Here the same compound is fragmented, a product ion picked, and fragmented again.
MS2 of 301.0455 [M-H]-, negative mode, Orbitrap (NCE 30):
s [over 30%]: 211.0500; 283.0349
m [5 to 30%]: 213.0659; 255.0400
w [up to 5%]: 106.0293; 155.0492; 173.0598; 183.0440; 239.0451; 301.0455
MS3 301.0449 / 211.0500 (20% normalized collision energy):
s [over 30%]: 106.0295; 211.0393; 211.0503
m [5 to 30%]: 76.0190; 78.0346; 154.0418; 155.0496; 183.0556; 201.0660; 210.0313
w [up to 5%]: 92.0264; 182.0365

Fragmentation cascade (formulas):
C14H9N2O6-, minus C2H2O4 gives C12H7N2O2-
Identify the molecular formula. C14H10N2O6. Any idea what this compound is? Olsalazine. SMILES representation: O=C(O)c1cc(N=Nc2ccc(O)c(C(=O)O)c2)ccc1O.
